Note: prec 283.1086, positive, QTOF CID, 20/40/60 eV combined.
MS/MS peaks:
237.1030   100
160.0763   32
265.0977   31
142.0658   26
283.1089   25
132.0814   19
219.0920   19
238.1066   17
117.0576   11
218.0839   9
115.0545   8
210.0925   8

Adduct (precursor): [M+H]+. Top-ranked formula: C16H14N2O3. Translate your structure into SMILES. Cc1cccc2c1N(C(=O)c1ccc(C(=O)O)nc1)CC2. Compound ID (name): 5-(7-methyl-2,3-dihydro-1H-indole-1-carbonyl)pyridine-2-carboxylic acid.
